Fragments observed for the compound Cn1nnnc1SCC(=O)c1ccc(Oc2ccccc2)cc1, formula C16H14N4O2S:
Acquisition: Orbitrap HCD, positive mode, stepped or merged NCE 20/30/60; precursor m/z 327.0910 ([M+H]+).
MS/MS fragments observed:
44.979:28 <CHS+>
56.013:30
141.069:20
149.005:14 <C8H5OS+>
150.013:35
153.069:15
155.085:24
157.018:32 <C4H5N4OS+>
181.065:37 <C13H9O+>
182.073:30 <C13H10O+>
183.080:46 <C13H11O+>
197.060:30 <C13H9O2+>
201.037:23
215.053:100 <C13H11OS+>
243.048:20 <C14H11O2S+>
327.091:54 <C16H15N4O2S+>
